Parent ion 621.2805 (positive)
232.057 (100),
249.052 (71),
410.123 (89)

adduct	[M+H]+
formula	C33H35F3N6O3
fragments	410.123 C21H15F3N5O+
rdbe	18
class	Organoheterocyclic compounds / Benzimidazoles
smiles	CC(C)CCNC(=O)c1ccc2c(c1)nc(Nc1n[nH]c3ccc(-c4ccccc4OC(F)(F)F)cc13)n2C1CCC(O)CC1
name	IRAK inhibitor 4
instrument	Orbitrap ID-X
collision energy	60% (normalized)
